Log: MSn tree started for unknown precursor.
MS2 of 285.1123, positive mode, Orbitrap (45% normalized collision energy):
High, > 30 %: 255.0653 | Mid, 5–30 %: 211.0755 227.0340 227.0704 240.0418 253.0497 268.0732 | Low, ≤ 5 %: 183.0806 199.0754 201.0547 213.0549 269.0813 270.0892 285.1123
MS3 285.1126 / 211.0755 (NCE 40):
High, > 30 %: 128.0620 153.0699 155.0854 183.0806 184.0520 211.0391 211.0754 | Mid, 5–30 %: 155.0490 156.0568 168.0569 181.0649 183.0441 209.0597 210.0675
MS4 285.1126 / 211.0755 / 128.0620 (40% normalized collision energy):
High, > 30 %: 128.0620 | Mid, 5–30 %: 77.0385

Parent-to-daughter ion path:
C17H17O4+, minus C3H6O2 gives C14H11O2+
Determine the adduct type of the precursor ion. [M+H]+. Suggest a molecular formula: C17H16O4. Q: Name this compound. Furopinnarin. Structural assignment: C=CC(C)(C)c1c2occc2c(OC)c2ccc(=O)oc12. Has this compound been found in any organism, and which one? Ruta pinnata.
